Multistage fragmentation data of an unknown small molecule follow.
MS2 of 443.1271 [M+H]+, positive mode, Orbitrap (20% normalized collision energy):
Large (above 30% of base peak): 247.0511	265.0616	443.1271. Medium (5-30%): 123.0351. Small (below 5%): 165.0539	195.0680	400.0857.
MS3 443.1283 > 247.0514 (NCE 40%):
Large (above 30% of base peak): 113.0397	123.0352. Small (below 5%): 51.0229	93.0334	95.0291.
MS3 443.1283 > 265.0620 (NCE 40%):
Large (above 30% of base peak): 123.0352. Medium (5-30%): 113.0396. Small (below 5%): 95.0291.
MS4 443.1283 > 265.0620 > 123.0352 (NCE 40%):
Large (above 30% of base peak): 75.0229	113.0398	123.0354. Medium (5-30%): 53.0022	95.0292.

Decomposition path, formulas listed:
C22H21ClFN4O3+ -(C10H13ClN2)-> C12H8FN2O3+
Which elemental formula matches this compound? C22H20ClFN4O3
Elucidated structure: COc1cc(=O)n(-c2ccc(F)cc2)nc1C(=O)N1CCN(c2cccc(Cl)c2)CC1
